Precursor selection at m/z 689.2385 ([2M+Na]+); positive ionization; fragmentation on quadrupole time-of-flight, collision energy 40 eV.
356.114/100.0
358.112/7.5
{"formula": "C17H20ClN3O2"}
